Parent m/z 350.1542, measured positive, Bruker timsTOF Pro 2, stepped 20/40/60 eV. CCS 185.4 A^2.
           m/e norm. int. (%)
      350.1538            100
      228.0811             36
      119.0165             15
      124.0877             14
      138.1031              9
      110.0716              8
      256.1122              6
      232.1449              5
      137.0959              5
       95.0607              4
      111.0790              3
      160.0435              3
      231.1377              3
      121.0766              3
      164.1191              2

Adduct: [M+H]+
Neutral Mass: 349.1460
Precursor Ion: C17H24N3O3S+
Fragments: 256.1122 C11H18N3O2S+, 138.1031 C7H12N3+, 124.0877 C6H10N3+, 119.0165 C4H7O2S+, 110.0716 C5H8N3+
Formula: C17H23N3O3S
Rdbe: 8
Groups: aniline nitrogen; benzene ring; pyrazole
Smiles: c1cccc(OCCNc2c(C)nn(C3CCS(=O)(=O)C3)c2C)c1
Name: 3-{3,5-dimethyl-4-[(2-phenoxyethyl)amino]-1H-pyrazol-1-yl}-1lambda6-thiolane-1,1-dione
